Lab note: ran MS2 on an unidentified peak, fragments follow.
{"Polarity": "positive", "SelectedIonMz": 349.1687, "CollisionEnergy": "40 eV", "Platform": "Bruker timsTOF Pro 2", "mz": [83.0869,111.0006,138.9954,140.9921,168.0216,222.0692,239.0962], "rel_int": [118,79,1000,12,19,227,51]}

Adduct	[M+H]+
Formula	C19H25ClN2O2
Smiles	O=C(NC1CCN(C(=O)c2ccccc2Cl)CC1)C1CCCCC1
